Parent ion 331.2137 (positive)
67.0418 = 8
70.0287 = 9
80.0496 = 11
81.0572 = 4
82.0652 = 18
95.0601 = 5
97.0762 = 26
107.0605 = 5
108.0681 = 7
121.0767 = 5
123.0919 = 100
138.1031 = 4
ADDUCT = [M+H]+
FORMULA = C18H26N4O2
SMILES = Cn1cc(C(C)NC(=O)NCC(C)Oc2cccc(C)c2)c(C)n1
INSTRUMENT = Bruker timsTOF Pro 2
COLLISION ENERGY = 60 eV
CCS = 177.7
